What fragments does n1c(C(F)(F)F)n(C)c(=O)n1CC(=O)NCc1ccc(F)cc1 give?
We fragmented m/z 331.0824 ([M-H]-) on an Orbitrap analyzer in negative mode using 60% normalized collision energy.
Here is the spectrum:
166.0225		0.45
97.0201		0.46
97.0037		1.00
95.0296		0.28
68.9951		0.21
55.0296		0.26
41.9980		0.48
